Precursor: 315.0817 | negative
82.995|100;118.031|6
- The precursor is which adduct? [M-H]-
- Which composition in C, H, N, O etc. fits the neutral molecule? C16H16N2O3S
- Resolved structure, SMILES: O=C(Nc1cccc(C(=O)N2CCOCC2)c1)c1cccs1
- Instrument: Bruker timsTOF Pro 2
- Energy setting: 40 eV
- CCS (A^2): 185.4
